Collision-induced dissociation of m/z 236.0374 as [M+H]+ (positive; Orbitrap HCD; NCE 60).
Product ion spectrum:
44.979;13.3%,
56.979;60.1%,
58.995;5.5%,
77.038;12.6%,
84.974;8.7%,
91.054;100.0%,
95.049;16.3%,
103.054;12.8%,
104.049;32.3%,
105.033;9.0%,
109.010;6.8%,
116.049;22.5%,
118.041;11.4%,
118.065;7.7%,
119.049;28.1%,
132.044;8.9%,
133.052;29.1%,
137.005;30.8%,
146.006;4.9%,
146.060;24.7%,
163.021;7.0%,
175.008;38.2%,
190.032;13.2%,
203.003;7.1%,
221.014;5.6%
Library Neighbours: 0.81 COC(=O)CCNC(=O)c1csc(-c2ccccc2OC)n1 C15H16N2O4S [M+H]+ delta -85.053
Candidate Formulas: C11H9NO3S (-0.8 ppm), C5H8F3NO6 (-1.1 ppm), C9H3F2N5O (-1.9 ppm), C5H12Cl2FN3O2 (+4.5 ppm), C6H9F4NO2S (+4.7 ppm); 10 CHNOPSFCl formulas within 5 ppm
Formula: C11H9NO3S
Fragments: 175.008 C9H5NOS+, 95.049 C6H7O+, 91.054 C7H7+
Diagnostic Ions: 77.038 = phenyl
Smiles: COc1ccccc1-c1nc(C(=O)O)cs1
